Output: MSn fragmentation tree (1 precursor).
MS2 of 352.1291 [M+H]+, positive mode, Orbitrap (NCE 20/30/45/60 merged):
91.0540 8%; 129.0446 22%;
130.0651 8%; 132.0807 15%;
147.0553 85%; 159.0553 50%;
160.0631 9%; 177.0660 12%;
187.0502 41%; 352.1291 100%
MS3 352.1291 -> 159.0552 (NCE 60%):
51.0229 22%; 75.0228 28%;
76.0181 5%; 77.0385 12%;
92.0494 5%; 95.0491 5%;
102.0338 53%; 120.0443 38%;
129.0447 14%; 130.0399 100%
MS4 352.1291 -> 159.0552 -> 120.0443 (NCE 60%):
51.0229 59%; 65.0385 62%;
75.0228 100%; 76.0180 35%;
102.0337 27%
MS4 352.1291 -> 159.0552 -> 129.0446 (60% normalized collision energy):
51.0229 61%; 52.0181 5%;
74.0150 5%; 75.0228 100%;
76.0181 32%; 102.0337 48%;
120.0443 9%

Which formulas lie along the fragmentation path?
C19H18N3O4+ -(C10H11NO3)-> C9H7N2O+ -(C2HN)-> C7H6NO+
C19H18N3O4+ -(C10H11NO3)-> C9H7N2O+ -(CH2O)-> C8H5N2+
1. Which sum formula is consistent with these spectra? C19H17N3O4
2. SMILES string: O=C(Cn1cnc2ccccc2c1=O)NC(Cc1ccccc1)C(=O)O
